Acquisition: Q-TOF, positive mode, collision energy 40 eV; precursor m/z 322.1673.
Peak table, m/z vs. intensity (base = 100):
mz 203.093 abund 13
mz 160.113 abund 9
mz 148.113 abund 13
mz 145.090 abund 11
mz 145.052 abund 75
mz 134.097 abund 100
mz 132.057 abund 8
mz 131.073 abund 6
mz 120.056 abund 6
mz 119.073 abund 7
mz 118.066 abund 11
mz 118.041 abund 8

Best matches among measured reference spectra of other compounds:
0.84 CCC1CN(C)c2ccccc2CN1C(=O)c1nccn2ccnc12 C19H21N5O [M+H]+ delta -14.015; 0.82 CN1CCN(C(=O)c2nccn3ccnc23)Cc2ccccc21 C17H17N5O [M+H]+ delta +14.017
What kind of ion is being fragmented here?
[M+H]+
MONOISOTOPIC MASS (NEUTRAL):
321.1590
Formulas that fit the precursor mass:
C7H22ClF2N9O (-1.1 ppm), C18H19N5O (+3.3 ppm), C15H23N5OS (-7.2 ppm); 24 CHNOPSFCl formulas within 10 ppm
Formula:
C18H19N5O
Peak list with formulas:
203.093 C10H11N4O+; 148.113 C10H14N+; 145.052 C7H5N4+; 134.097 C9H12N+; 118.066 C8H8N+
Name:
4-{imidazo[1,2-a]pyrazine-8-carbonyl}-1,3-dimethyl-2,3,4,5-tetrahydro-1H-1,4-benzodiazepine
Assigned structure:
CC1CN(C)c2ccccc2CN1C(=O)c1nccn2ccnc12
